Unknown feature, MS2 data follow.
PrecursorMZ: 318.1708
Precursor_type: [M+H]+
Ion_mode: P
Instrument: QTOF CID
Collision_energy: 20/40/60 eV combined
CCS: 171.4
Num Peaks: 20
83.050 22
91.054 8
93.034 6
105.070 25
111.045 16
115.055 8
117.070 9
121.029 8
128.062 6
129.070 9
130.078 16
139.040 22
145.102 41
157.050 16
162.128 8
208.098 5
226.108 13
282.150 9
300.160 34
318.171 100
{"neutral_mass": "317.1627", "precursor_ion": "C18H24NO4+", "fragments": "300.160 C18H22NO3+, 157.050 C7H9O4+, 145.102 C11H13+, 139.040 C7H7O3+, 130.078 C10H10+, 111.045 C6H7O2+, 105.070 C8H9+, 83.050 C5H7O+", "neutral_losses": "H2O (water) to 300.160", "formula": "C18H23NO4", "rdbe": "8", "groups": "amide; alcohol; benzene ring; pyrrolidine", "smiles": "Cc1ccccc1C1CCCN1C(=O)C1=CC(O)C(O)C(O)C1"}
